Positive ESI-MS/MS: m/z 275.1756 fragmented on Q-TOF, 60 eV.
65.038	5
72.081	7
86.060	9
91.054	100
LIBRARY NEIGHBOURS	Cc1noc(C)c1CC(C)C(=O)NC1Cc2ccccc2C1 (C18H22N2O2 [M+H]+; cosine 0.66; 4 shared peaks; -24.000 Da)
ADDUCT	[M+H-H2O]+
FORMULA	C16H24N2O3
DIAGNOSTIC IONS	91.054 = benzyl/tropylium
RDBE	6
GROUPS	amide; alcohol; benzene ring
SMILES	CCCC(NC(=O)Cc1ccccc1)C(=O)NCC(C)O
